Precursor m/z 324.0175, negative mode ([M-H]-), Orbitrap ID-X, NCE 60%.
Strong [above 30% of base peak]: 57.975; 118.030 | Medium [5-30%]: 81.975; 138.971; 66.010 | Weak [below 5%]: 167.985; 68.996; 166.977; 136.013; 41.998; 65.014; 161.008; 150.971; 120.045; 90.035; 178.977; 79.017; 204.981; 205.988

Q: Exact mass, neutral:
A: 325.0245
Q: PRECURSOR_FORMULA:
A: C12H5F3N5OS-
Q: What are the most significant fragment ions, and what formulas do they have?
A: 118.030 C7H4NO-; 68.996 CF3-
Q: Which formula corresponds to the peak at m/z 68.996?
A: CF3-
Q: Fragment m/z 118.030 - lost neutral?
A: C5HF3N4S
Q: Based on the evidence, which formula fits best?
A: C12H6F3N5OS
Q: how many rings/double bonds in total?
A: 11
Q: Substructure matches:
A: benzene ring, trifluoromethyl
Q: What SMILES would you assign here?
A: c1ccc2onc(Cc3nn4c(C(F)(F)F)nnc4s3)c2c1
Q: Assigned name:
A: 3-{[3-(trifluoromethyl)[1,2,4]triazolo[3,4-b][1,3,4]thiadiazol-6-yl]methyl}-1,2-benzisoxazole
